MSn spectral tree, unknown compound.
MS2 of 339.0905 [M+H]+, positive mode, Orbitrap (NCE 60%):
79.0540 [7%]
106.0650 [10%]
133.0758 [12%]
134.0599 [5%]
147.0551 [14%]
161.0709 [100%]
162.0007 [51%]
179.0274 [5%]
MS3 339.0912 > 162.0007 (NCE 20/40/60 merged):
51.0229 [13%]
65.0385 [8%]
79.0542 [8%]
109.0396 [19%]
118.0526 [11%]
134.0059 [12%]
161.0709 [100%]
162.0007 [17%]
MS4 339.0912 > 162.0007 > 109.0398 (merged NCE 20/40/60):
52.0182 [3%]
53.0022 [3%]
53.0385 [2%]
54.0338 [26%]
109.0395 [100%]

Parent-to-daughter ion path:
C17H15N4O2S+ -(C9H11N3O)-> C8H4NOS+
Composition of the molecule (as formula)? C17H14N4O2S. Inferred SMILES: Cn1nccc1-c1ccc(CNC(=O)c2ccc3ncsc3c2)o1.
